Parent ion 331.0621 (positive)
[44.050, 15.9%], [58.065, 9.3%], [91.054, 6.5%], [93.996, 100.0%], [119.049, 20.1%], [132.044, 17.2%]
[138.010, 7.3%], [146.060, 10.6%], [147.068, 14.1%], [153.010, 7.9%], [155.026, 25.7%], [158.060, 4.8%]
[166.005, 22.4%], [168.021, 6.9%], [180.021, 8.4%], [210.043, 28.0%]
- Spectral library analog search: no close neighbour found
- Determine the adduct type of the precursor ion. [M+H]+
- Formulas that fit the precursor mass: C12H15ClN4O3S (-1.6 ppm), C12H21Cl2O4P (-1.9 ppm), C15H16F2O2S2 (-3.5 ppm), C13H10F4N4S (-4.3 ppm), C15H8F2N4O3 (-4.9 ppm); 52 CHNOPSFCl formulas within 5 ppm
- Anyone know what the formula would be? C12H15ClN4O3S
- Which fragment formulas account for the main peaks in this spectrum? 210.043 C9H9ClN3O+, 93.996 CH4NO2S+, 91.054 C7H7+
- Please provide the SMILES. CNS(=O)(=O)CCn1cc(-c2ccc(OC)cc2Cl)nn1
- MS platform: Orbitrap ID-X
- Energy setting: 60% (normalized)
